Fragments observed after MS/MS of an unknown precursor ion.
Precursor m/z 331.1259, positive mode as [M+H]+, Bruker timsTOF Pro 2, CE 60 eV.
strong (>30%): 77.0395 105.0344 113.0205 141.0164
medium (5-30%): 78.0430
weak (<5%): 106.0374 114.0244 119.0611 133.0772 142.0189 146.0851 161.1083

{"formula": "C18H16F2N2O2", "name": "1-benzoyl-4-(2,4-difluorobenzoyl)piperazine", "smiles": "O=C(c1ccccc1)N1CCN(C(=O)c2ccc(F)cc2F)CC1"}
